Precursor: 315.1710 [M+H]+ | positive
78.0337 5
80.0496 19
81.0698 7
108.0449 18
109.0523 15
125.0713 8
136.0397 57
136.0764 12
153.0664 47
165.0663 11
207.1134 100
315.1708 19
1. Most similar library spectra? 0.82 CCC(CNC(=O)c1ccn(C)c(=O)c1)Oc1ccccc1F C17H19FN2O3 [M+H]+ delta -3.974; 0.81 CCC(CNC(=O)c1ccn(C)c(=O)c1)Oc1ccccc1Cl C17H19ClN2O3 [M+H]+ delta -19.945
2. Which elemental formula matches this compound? C18H22N2O3
3. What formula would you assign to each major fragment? 207.1134 C11H15N2O2+, 153.0664 C7H9N2O2+, 136.0397 C7H6NO2+, 108.0449 C6H6NO+, 80.0496 C5H6N+
4. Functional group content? amide, benzene ring, pyridine
5. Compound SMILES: CCC(CNC(=O)c1ccn(C)c(=O)c1)Oc1cccc(C)c1
6. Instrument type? Bruker timsTOF Pro 2
7. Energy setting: 20/40/60 eV combined
8. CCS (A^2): 172.1
